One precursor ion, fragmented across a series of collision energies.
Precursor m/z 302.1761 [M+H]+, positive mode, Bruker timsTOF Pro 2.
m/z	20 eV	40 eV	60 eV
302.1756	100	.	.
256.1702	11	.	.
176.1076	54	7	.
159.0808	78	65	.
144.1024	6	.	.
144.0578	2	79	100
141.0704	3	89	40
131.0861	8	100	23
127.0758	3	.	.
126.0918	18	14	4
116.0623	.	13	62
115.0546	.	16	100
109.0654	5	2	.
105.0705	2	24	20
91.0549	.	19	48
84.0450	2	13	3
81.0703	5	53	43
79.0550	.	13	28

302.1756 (C18H24NO3+) rules the low-energy spectrum, and 115.0546 (C9H7+) rules the high-energy one.
Question: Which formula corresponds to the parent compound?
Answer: C18H23NO3
Question: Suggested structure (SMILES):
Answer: Cc1ccccc1C1CC1C(=O)NC1CCC(C(=O)O)CC1
